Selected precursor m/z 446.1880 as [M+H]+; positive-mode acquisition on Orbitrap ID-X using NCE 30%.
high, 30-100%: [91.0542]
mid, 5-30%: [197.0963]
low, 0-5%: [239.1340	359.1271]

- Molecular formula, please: C26H24FN3O3
- Structural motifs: carboxylic acid; tertiary amine; benzene ring; imidazole; aryl fluoride
- Give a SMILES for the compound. O=C(O)c1cnc(CN(Cc2ccc(F)cc2)Cc2ccc(OCc3ccccc3)cc2)[nH]1
